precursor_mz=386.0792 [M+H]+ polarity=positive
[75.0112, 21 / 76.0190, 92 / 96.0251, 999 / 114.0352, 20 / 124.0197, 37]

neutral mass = 385.0708
formula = C16H14F3N3O3S
fragments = 124.0197 C6H3FNO+
name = 1-(2,5-difluorobenzenesulfonyl)-4-(5-fluoropyridine-2-carbonyl)piperazine
smiles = O=C(c1ccc(F)cn1)N1CCN(S(=O)(=O)c2cc(F)ccc2F)CC1
instrument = Bruker timsTOF Pro 2
collision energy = 60 eV
ccs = 178.0
